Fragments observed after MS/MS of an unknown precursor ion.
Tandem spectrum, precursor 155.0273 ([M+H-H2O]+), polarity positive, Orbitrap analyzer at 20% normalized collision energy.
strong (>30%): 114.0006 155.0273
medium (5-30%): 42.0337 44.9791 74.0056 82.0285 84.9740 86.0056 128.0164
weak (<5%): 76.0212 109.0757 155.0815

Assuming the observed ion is [M+H-H2O]+, M is 155.0273 + 17.0033 = 172.0306 Da.
Candidate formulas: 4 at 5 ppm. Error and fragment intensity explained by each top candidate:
C6H8N2O2S -0.4 ppm, 97%
C5H10ClFO3 +2.0 ppm, 0%
C4H10FO4P +3.0 ppm, 0%
Alternative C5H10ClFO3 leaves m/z 114.0006 unexplained; C6H8N2O2S annotates it as C4H4NOS+.
C6H8N2O2S explains the most fragment signal, so it is taken as the formula (-0.4 ppm, 4 rings plus double bonds).
Diagnostic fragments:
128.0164 C5H6NOS+, loss of hydrogen cyanide (CHN)
114.0006 C4H4NOS+, loss of acetonitrile (C2H3N)
86.0056 C3H4NS+, loss of C3H3NO
Fragment-to-structure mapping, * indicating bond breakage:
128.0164 *C(=O)c1c(C)nsc1*
Conclusion: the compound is CNc1snc(C)c1C(=O)O, formula C6H8N2O2S.
